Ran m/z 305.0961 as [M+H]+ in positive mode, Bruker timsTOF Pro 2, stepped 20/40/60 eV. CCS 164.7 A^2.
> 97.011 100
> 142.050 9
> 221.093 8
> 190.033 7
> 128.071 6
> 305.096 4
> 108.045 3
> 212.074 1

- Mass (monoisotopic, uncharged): 304.0882
- Molecular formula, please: C15H16N2O3S
- Precursor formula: C15H17N2O3S+
- Annotated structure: O=C(O)C1CCN(C(=O)c2cccn2Cc2cccs2)C1
